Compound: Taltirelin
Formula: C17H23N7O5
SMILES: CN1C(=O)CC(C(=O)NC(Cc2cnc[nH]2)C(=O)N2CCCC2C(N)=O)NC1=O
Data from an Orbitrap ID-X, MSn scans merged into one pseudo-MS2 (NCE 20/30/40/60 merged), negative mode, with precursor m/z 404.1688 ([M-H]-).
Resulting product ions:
<peaks>
	[41.9982:30] "CNO-"
	[81.0455:23] "C4H5N2-"
	[108.0564:79] "C5H6N3-"
	[113.0717:64] "C5H9N2O-"
	[118.0408:10] "C6H4N3-"
	[135.0670:51] "C6H7N4-"
	[136.0511:68] "C6H6N3O-"
	[152.0825:14] "C7H10N3O-"
	[167.0456:9] "C7H7N2O3-"
	[179.0565:100] "C7H7N4O2-"
	[205.1087:35]
	[232.1194:15]
	[233.1032:10] "C11H13N4O2-"
	[250.1298:81] "C11H16N5O2-"
	[290.0882:11] "C12H12N5O4-"
	[293.1355:28] "C12H17N6O3-"
</peaks>
